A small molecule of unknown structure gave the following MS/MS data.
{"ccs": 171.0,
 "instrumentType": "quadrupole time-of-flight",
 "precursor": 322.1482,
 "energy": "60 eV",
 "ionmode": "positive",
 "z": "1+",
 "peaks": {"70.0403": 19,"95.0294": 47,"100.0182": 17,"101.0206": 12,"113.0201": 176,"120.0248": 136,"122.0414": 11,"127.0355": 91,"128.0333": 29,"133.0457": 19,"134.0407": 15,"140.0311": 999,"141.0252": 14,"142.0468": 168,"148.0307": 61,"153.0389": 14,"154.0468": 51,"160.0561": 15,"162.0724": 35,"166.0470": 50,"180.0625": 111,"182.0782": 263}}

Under [M+H]+, neutral M equals 322.1482 - 1.0073 = 321.1409 Da.
Even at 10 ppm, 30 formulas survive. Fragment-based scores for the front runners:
C12H18F3N5O2 -1.0 ppm, 79%
C15H17F2N5O +2.5 ppm, 95%
C13H22F2N3O2P -2.6 ppm, 81%
Assigned: C15H17F2N5O; ppm error +2.5; rings + double bonds 9.
Given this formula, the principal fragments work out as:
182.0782 C10H10F2N+, loss of C5H8N4O
180.0625 C10H8F2N+, loss of C5H10N4O
142.0468 C7H6F2N+, loss of C8H12N4O
140.0311 C7H4F2N+, loss of C8H14N4O
127.0355 C7H5F2+, loss of C8H13N5O
120.0248 C7H3FN+, loss of C8H15FN4O
113.0201 C6H3F2+, loss of C9H15N5O
Proposed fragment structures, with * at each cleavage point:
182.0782 *C1CCN(c2ccc(F)cc2F)C1
180.0625 *C1CCN(c2ccc(F)cc2F)C1
113.0201 *c1ccc(F)cc1F
This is N-[1-(2,4-difluorophenyl)pyrrolidin-3-yl]-3-(1H-1,2,4-triazol-1-yl)propanamide (C15H17F2N5O): n1(CCC(=O)NC2CCN(c3ccc(F)cc3F)C2)cncn1
